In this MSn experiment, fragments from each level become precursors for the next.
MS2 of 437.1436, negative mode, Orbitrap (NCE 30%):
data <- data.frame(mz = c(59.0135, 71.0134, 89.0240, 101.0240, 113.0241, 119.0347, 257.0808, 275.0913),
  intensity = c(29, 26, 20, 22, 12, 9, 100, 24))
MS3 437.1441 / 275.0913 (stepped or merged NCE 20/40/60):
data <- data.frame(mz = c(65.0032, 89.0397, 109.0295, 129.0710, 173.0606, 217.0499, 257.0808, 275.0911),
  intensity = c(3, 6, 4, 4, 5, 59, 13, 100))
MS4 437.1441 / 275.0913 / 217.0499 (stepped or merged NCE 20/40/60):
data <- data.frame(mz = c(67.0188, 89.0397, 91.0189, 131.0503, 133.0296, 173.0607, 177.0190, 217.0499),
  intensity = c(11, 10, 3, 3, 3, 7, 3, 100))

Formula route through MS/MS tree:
C21H25O10-, minus C6H10O5 gives C15H15O5-, minus C3H6O gives C12H9O4-
adduct: [M-H]-
formula: C21H26O10
class: Organoheterocyclic compounds > Benzopyrans > 1-benzopyrans
np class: Polyketides; Chromanes
smiles: O1c2cc3oc(C)cc(=O)c3c(O)c2CC1C(C)(C)OC1OC(CO)C(O)C(O)C1O
name: Monnieriside g
